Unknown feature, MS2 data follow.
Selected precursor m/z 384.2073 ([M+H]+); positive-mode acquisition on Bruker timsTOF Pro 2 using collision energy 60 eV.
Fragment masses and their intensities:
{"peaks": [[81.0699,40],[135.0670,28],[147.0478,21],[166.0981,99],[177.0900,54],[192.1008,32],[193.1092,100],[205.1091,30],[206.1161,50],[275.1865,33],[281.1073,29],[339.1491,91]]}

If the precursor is [M+H]+, then M = 384.2073 - 1.0073 = 383.2000 Da.
Of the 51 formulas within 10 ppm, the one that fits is C17H29N5O3S (+2.4 ppm, RDBE 6).
Main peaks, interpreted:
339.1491 C15H23N4O3S+, loss of dimethylamine or ethylamine (C2H7N)
281.1073 C12H17N4O2S+, loss of C5H13NO
275.1865 C15H23N4O+, loss of C2H7NO2S
205.1091 C10H13N4O+, loss of C7H17NO2S
193.1092 C9H13N4O+, loss of C8H17NO2S
166.0981 C8H12N3O+, loss of C9H18N2O2S
147.0478 C6H11O2S+, loss of C11H19N5O
135.0670 C6H7N4+, loss of C11H23NO3S
81.0699 C6H9+, loss of C11H21N5O3S
The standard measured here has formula C17H29N5O3S and structure CN(C)CC1CC(O)CN1c1cc(NCC2CCS(=O)(=O)CC2)ncn1.
